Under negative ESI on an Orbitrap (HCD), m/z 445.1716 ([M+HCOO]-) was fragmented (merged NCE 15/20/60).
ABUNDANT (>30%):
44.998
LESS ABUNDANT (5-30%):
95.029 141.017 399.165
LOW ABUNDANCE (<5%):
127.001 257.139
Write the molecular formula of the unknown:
C21H25FN4OS
Molecular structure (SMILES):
C1CCc2nnc(N3CCC(NC(=O)CSc4ccc(F)cc4)CC3)cc2C1
